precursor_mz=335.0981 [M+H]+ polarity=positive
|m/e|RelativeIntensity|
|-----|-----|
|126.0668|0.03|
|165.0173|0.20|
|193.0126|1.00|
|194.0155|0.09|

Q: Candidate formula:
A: C15H15FN4O2S
Q: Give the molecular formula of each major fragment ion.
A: 193.0126 C10H6FOS+; 165.0173 C9H6FS+
Q: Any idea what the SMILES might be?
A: Cc1nc(C(CO)NC(=O)c2sc3cccc(F)c3c2C)n[nH]1
Q: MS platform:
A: Bruker timsTOF Pro 2
Q: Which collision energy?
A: 40 eV
Q: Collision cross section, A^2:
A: 178.4
